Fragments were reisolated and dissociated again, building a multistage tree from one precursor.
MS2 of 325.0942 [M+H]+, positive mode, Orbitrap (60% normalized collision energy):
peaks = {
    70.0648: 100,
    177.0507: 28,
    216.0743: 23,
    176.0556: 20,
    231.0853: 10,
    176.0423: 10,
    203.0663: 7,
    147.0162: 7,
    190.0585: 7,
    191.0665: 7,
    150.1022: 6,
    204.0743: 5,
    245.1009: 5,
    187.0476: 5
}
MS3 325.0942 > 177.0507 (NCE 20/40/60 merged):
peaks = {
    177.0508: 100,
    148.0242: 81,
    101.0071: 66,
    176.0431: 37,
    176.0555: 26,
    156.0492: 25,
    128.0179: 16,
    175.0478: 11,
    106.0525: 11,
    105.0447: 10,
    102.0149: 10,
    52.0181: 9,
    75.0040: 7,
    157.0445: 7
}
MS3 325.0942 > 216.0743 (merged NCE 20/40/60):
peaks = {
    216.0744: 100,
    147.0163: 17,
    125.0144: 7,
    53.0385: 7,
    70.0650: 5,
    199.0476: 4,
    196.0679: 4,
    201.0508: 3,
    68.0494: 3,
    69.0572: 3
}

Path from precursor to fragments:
C11H16F3N4O2S+ -(C2H7NO2S)-> C9H9F3N3+
- Give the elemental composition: C11H15F3N4O2S
- Annotation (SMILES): O=S(C)(=O)N(C)C1CCN(c2cc(C(F)(F)F)ncn2)C1
